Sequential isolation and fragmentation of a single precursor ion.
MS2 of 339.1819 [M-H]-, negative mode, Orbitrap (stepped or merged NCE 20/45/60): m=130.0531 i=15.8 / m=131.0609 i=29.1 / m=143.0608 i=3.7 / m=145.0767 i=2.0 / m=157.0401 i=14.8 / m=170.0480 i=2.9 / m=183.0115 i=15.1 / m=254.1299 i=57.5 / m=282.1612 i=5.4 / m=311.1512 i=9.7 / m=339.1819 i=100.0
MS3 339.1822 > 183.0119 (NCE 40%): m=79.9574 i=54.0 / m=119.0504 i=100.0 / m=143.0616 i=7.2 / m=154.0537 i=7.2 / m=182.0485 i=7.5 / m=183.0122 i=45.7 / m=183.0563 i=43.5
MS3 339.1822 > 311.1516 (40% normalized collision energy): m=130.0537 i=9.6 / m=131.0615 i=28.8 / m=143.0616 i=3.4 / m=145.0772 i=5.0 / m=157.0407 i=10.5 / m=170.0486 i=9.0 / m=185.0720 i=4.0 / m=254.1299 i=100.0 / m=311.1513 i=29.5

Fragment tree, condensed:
C19H23N4O2- -(C2H4)-> C17H19N4O2-
formula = C19H24N4O2
smiles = CNC(=O)c1cc2cc(NC(=O)C3CCN(C4CC4)CC3)ccc2[nH]1
